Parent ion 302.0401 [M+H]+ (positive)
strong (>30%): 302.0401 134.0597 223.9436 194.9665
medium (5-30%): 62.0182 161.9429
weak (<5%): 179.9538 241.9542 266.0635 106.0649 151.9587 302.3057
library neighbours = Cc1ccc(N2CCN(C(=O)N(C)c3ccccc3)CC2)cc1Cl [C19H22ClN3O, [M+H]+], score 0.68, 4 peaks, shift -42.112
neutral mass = 301.0328
candidate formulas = C16H12ClNOS (0.0 ppm), C9H11F4N3S2 (-0.8 ppm), C9H3F4N7O (-2.3 ppm), C14H8FN3O2S (+2.3 ppm); 27 CHNOPSFCl formulas within 5 ppm
formula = C16H12ClNOS
fragments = 266.0635 C16H12NOS+, 194.9665 C9H4ClOS+, 134.0597 C8H8NO+
smiles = CN(C(=O)c1sc2ccccc2c1Cl)c1ccccc1
instrument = Orbitrap ID-X
collision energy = NCE 20%
